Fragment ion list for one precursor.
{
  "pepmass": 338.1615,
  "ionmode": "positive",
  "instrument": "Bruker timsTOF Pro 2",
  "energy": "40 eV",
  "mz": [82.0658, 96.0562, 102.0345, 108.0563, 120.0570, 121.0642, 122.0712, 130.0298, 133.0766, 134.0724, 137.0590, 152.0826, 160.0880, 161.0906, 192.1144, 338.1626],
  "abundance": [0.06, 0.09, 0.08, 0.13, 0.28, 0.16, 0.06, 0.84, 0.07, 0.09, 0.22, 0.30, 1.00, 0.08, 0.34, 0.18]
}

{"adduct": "[M+H]+", "formula": "C18H19N5O2", "smiles": "COC1CC(CNC(=O)c2ccc(C#N)cc2)N(c2ccncn2)C1", "name": "4-cyano-N-{[(2R,4R)-4-methoxy-1-(pyrimidin-4-yl)pyrrolidin-2-yl]methyl}benzamide"}
